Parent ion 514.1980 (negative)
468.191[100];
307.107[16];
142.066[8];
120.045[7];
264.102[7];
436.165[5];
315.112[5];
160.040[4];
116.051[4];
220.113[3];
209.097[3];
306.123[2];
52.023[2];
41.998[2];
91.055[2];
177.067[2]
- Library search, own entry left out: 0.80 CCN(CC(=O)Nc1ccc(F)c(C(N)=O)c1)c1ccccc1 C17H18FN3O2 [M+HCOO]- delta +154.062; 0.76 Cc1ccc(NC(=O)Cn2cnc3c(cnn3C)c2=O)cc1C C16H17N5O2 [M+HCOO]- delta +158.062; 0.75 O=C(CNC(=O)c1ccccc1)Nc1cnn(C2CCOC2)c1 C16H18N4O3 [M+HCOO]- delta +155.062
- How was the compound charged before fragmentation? [M+HCOO]-
- Composition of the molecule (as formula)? C28H27N3O4
- Top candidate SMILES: COC(=O)C(Cc1ccccc1)NC(=O)C(Cc1c[nH]c2ccccc12)NC(=O)c1ccccc1
- Instrument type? Orbitrap ID-X
- Energy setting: stepped or merged NCE 15/20/60
